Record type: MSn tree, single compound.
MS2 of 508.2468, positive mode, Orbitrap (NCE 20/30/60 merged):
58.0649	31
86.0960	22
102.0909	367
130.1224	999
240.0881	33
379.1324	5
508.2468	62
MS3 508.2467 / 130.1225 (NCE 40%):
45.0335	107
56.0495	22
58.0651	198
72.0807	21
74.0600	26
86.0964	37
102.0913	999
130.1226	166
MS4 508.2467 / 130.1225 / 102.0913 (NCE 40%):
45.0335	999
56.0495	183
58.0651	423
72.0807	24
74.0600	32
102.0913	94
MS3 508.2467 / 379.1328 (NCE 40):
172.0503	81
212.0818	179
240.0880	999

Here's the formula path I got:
C26H31FN7O3+, minus C19H15FN6O2 gives C7H16NO+, minus C2H4 gives C5H12NO+
Adduct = [M+H]+
Formula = C26H30FN7O3
Class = Organoheterocyclic compounds > Diazanaphthalenes > Benzodiazines
Smiles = CCN(CCO)CCCOc1ccc2c(Nc3cc(CC(=O)Nc4cccc(F)c4)[nH]n3)ncnc2c1
Name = barasertib-HQPA
